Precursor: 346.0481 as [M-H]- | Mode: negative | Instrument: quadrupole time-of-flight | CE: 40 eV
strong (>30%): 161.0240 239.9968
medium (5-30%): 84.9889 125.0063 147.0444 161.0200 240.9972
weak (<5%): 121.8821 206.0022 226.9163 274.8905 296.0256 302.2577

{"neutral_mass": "347.0551", "formula": "C13H12F3N3O3S", "groups": "sulfonamide, benzene ring, pyrazole, trifluoromethyl", "smiles": "O=S(=O)(c1ccc(OC(F)(F)F)cc1)N1CC(c2cc[nH]n2)C1"}
